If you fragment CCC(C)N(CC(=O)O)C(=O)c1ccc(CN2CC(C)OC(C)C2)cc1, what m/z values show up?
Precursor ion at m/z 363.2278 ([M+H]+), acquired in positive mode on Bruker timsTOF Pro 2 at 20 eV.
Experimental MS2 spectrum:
363.2284=100 (C20H31N2O4+)
250.1436=4 (C14H20NO3+)
248.1285=25 (C14H18NO3+)
232.1338=71 (C14H18NO2+)
220.1333=6 (C13H18NO2+)
130.0869=8 (C6H12NO2+)
91.0541=6 (C7H7+)
CCS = 198.0
